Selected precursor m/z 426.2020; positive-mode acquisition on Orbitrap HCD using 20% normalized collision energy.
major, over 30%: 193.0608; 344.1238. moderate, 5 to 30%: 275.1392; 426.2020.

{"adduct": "[M+H]+", "candidate_formulas": "C13H25F2N9O5 (+0.1 ppm), C21H29F2N3O2S (-0.3 ppm), C12H31F3N7O2PS (-0.6 ppm), C23H27N3O5 (-0.8 ppm), C13H28ClF4N7O2 (+4.3 ppm); 58 CHNOPSFCl formulas within 5 ppm", "formula": "C23H27N3O5", "groups": "amide; benzene ring; pyrimidine", "smiles": "C1Cc2c(n(CC(=O)Nc3ccc4c(c3)OCCO4)c(=O)n(C3CCCCC3)c2=O)C1"}
